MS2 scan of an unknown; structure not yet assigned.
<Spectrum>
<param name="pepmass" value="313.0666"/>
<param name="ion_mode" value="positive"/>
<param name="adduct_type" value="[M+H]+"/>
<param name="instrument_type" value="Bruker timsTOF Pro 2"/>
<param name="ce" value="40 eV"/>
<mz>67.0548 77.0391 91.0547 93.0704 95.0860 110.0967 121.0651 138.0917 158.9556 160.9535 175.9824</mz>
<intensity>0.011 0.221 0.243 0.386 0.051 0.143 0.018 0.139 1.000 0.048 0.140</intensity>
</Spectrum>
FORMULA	C12H17BrN4O
NAME	6-amino-N-[(4-bromo-1H-pyrazol-5-yl)methyl]bicyclo[3.2.0]heptane-3-carboxamide
SMILES	[nH]1ncc(Br)c1CNC(=O)C1CC2CC(N)C2C1
